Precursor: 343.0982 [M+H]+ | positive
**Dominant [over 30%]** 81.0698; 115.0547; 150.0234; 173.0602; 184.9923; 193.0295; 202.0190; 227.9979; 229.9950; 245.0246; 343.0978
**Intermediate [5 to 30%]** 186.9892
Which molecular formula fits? C16H20Cl2N2O2
Present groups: urea, benzene ring, aryl chloride
In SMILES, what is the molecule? O=C(NC1CCCOCC1)N1CCc2c(Cl)cc(Cl)cc2C1
Instrument: Bruker timsTOF Pro 2
Energy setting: stepped 20/40/60 eV
CCS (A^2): 181.9
